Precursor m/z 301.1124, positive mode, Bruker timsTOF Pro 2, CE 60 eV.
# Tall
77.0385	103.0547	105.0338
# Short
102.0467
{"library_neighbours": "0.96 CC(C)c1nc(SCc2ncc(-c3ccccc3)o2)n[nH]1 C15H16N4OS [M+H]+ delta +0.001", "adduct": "[M+H]+", "formula": "C15H16N4OS", "fragments": "77.0385 C6H5+", "diagnostic_ions": "77.0385 = phenyl", "smiles": "CCc1nnc(SCc2ncc(-c3ccccc3)o2)n1C"}
